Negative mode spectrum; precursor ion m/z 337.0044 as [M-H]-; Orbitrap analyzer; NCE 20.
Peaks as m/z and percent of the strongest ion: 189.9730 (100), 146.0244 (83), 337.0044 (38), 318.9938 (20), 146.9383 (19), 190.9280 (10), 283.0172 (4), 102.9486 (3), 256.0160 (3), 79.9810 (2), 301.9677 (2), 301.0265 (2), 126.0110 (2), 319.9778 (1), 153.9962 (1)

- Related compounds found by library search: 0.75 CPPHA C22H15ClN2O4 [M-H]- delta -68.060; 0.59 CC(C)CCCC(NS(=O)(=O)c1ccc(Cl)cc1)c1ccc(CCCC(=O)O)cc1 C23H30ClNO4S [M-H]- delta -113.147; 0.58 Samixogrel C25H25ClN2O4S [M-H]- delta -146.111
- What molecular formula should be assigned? C14H11ClN2O4S
- Give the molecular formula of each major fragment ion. 318.9938 C14H8ClN2O3S-, 283.0172 C14H7N2O3S-, 256.0160 C14H7ClNO2-, 189.9730 C6H5ClNO2S-, 146.0244 C8H4NO2-
- What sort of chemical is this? Isoindoles and derivatives / Isoindolines
- Can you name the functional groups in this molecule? lactam; alcohol; sulfonamide; benzene ring; aryl chloride
- Structure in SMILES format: O=C1NC(O)(c2ccc(Cl)c(S(N)(=O)=O)c2)c2ccccc21
- Which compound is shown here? chlorthalidone
